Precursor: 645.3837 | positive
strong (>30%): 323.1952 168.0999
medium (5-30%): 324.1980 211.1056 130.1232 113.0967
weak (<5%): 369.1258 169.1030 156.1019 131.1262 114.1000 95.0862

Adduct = [2M+H]+
Formula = C15H25F3N2O2
Smiles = CC(NC(=O)NC1CCCC(C(F)(F)F)C1)C1CCOCC1
Instrument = Bruker timsTOF Pro 2
Collision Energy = stepped 20/40/60 eV
Ccs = 251.4
